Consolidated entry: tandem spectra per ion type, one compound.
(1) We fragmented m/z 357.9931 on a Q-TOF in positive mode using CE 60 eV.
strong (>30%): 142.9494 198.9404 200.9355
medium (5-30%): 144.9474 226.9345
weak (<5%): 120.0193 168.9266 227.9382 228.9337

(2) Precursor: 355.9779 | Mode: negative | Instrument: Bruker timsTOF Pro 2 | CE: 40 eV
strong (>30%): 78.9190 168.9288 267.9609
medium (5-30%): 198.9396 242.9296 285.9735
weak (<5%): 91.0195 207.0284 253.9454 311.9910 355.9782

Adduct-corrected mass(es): 356.9858 from 357.9931 as [M+H]+; 356.9852 from 355.9779 as [M-H]-.
{"formula": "C13H12BrNO6", "fragments": "from the [M+H]+ precursor, 226.9345 C8H4BrO3+, 198.9404 C7H4BrO2+, 142.9494 C5H4Br+, 120.0193 C7H4O2+", "smiles": "c1c(C(=O)N2CCOC(C(=O)O)C2)cc(Br)c2c1OCO2"}
